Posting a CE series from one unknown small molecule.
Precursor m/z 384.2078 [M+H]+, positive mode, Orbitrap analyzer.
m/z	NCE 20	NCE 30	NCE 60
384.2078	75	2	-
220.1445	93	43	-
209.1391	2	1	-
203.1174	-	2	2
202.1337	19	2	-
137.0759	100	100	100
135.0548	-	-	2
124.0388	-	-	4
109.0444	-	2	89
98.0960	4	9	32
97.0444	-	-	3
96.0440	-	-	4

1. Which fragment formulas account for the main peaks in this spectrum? 220.1445 C12H18N3O+, 202.1337 C12H16N3+, 137.0759 C9H10F+, 109.0444 C7H6F+, 98.0960 C6H12N+
2. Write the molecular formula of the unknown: C22H26FN3O2
3. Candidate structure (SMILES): CC(C)(C(=O)N1CCC(CNC(=O)c2ccccn2)CC1)c1ccc(F)cc1
